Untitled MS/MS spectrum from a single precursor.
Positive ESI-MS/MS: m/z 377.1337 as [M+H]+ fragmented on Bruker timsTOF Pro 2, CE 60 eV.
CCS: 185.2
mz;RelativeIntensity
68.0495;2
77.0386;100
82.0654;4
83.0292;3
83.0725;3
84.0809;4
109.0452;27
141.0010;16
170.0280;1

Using [M+H]+, the arithmetic 377.1337 - 1.0073 gives 376.1264 Da for M.
Mass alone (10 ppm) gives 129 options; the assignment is C19H21FN2O3S, error +1.9 ppm, RDBE 10.
Peak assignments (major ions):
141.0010 C6H5O2S+, loss of C13H17FN2O
109.0452 C7H6F+, loss of C12H16N2O3S; fluorobenzyl
84.0809 C5H10N+, loss of C14H12FNO3S; tetrahydropyridinium (piperidine type)
82.0654 C5H8N+, loss of C14H14FNO3S
77.0386 C6H5+, loss of C13H17FN2O3S; phenyl
Pieces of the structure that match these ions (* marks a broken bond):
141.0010 *S(=O)(=O)c1ccccc1
109.0452 *Cc1cccc(F)c1
84.0809 *C1CCCN(*)C1
82.0654 *C1CCCN(*)C1
Spectrum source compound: O=C(NCc1cccc(F)c1)C1CCCN(S(=O)(=O)c2ccccc2)C1, C19H21FN2O3S.
